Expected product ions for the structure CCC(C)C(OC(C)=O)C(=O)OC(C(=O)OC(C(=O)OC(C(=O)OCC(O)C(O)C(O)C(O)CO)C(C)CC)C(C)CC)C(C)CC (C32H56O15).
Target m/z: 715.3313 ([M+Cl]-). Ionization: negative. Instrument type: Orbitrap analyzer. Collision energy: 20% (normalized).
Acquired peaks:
- 401.2163	999 C20H33O8-
- 287.1485	473 C14H23O6-
- 357.2047	251
- 515.2845	196 C26H43O10-
- 173.0817	67 C8H13O4-
- 715.3271	54
- 131.0716	31 C6H11O3-
